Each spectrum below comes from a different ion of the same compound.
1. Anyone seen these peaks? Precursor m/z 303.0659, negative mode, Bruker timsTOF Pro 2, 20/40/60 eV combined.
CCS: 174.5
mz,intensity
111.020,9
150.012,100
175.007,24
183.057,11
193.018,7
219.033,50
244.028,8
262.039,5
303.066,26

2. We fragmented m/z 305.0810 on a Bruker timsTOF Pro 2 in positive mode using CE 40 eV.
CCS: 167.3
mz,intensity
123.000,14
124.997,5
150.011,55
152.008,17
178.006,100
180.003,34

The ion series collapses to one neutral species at 304.0732 from 303.0659 as [M-H]-; 304.0737 from 305.0810 as [M+H]+.
{"formula": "C14H13ClN4O2", "fragments": "from the [M-H]- precursor, 219.033 C11H8ClN2O-, 193.018 C9H6ClN2O-, 183.057 C11H7N2O-, 175.007 C9H4ClN2-, 150.012 C8H5ClN-", "smiles": "Cc1noc(C(C)NC(=O)c2[nH]c3ccccc3c2Cl)n1", "name": "3-chloro-N-[1-(3-methyl-1,2,4-oxadiazol-5-yl)ethyl]-1H-indole-2-carboxamide"}
